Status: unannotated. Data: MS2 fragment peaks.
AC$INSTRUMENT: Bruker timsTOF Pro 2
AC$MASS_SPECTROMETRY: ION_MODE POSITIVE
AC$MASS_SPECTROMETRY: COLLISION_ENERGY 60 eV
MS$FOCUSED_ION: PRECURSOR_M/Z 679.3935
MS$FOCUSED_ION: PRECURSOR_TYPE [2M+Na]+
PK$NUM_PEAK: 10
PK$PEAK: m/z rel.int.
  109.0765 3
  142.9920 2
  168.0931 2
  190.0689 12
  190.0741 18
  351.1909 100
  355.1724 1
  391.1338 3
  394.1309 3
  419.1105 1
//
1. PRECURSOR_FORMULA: C34H48N12NaO2+
2. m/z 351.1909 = C17H24N6NaO+
3. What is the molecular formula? C17H24N6O
4. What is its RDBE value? 9
5. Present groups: urea, benzene ring
6. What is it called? N-{[5-(dimethylamino)-4H-1,2,4-triazol-3-yl]methyl}-3-ethyl-1,2,3,4-tetrahydroisoquinoline-2-carboxamide
7. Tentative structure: CCC1Cc2ccccc2CN1C(=O)NCc1nnc(N(C)C)[nH]1
